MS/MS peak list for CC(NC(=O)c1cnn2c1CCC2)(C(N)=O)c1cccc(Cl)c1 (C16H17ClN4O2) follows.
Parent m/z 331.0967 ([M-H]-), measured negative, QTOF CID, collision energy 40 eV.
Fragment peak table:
mass/charge|Int. (%)
79.0300|10
105.0460|11
107.0613|100
111.0003|4
132.0568|2
288.0912|4
